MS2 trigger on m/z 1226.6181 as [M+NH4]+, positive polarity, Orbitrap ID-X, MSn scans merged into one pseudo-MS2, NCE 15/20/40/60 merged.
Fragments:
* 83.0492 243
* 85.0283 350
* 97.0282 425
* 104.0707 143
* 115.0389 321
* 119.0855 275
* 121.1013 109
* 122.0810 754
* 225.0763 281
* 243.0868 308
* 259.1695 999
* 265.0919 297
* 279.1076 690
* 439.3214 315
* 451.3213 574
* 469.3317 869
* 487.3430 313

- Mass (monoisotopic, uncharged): 1208.5826
- Calculated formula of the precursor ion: C57H96NO27+
- Identify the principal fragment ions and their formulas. 279.1076 C11H19O8+; 243.0868 C11H15O6+; 115.0389 C5H7O3+; 97.0282 C5H5O2+; 85.0283 C4H5O2+
- Write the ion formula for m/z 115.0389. C5H7O3+
- Which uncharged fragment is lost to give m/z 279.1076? C46H77NO19
- State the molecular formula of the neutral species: C57H92O27
- Number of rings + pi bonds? 12
- Superclass/class: Prenol lipids / Terpene glycosides
- Biosynthetic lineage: Terpenoids / Triterpenoids / Oleanane triterpenoids
- functional_groups: ester; alcohol; glycoside
- Connectivity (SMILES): CC1OC(OC2C(OC(=O)C34CCC(C)(C)CC3C3=CCC5C6(C)CC(O)C(OC7OC(CO)C(O)C(O)C7O)C(C)(CO)C6C(O)CC5(C)C3(C)CC4)OCC(O)C2O)C(O)C(O)C1OC1OCC(O)C(OC2OCC(O)(CO)C2O)C1O
- Compound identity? Butyroside A
